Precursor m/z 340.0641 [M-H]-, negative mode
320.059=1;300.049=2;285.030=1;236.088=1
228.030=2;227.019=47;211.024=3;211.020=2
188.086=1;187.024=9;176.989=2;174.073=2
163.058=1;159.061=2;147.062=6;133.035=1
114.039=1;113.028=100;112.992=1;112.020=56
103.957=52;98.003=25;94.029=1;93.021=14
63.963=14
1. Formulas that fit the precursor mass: C13H15F4NO3S (+1.5 ppm), C13H18F3NO2S2 (-5.1 ppm), C19H11N5S (-6.3 ppm), C21H11NO4 (+7.5 ppm); 93 CHNOPSFCl formulas within 10 ppm
2. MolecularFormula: C13H15F4NO3S
3. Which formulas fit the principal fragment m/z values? 227.019 C10H8FO3S-; 112.020 C5H3FNO-; 103.957 C2O3S-
4. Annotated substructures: amide, sulfone, benzene ring, trifluoromethyl, aryl fluoride
5. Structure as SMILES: CC(c1ccc(F)cc1)S(=O)(=O)CC(=O)N(C)CC(F)(F)F
6. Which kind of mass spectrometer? Bruker timsTOF Pro 2
7. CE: 40 eV
8. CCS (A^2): 167.4
